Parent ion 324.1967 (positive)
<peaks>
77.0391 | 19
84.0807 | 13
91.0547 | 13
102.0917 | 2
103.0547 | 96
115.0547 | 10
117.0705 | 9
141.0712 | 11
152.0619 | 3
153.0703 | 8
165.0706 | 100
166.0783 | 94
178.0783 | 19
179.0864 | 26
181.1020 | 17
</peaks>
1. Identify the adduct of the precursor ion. [M+H]+
2. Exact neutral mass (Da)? 323.1885
3. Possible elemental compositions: C15H31Cl2N3 (-0.2 ppm), C21H25NO2 (+2.8 ppm), C11H23F2N7O2 (+4.0 ppm); 21 CHNOPSFCl formulas within 10 ppm
4. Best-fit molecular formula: C21H25NO2
5. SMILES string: O=C(CC(Cc1ccccc1)c1ccccc1)N1CCC(O)CC1
6. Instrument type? Bruker timsTOF Pro 2
7. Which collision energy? 60 eV
8. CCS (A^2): 178.3
